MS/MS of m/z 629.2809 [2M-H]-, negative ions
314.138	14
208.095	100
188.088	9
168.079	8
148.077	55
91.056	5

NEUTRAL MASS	315.1446
FORMULA	C16H20F3NO2
FRAGMENTS	314.138 C16H19F3NO2-; 208.095 C9H13F3NO-; 148.077 C9H10NO-; 91.056 C7H7-
SMILES	CN(Cc1ccc(O)cc1)C(=O)C1CCCCC1C(F)(F)F
INSTRUMENT	Bruker timsTOF Pro 2
COLLISION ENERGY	20/40/60 eV combined
CCS	250.6
